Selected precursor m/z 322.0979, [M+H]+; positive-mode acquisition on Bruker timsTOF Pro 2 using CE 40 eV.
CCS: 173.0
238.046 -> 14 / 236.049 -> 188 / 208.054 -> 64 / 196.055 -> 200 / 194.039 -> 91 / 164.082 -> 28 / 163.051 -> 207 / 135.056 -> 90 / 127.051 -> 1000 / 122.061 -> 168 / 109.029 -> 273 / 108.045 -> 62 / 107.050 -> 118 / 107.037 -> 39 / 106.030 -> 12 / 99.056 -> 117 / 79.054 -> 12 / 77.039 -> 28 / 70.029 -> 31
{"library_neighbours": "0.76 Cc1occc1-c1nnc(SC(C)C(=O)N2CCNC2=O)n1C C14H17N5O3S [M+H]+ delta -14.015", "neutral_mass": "321.0896", "formula": "C13H15N5O3S", "precursor_ion": "C13H16N5O3S+", "fragments": "236.049 C10H10N3O2S+; 196.055 C8H10N3OS+; 127.051 C5H7N2O2+", "smiles": "o1ccc(-c2nnc(SCC(=O)N3CCNC3=O)n2C)c1C"}
